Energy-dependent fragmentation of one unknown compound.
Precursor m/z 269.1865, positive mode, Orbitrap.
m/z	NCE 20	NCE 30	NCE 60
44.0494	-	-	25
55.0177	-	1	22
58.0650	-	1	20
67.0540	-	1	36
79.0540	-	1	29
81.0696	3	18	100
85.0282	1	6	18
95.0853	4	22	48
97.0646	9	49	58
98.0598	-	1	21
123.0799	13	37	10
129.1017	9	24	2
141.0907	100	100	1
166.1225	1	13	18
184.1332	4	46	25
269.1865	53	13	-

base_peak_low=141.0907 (C8H13O2+); base_peak_high=81.0696 (C6H9+)
adduct: [M+H]+
fragments: 184.1332 C10H18NO2+; 166.1225 C10H16NO+; 141.0907 C8H13O2+; 129.1017 C6H13N2O+; 123.0799 C8H11O+; 98.0598 C5H8NO+; 97.0646 C6H9O+; 95.0853 C7H11+
formula: C14H24N2O3
smiles: CCC1C(=O)NCCN1C(=O)CCC1CCCCO1
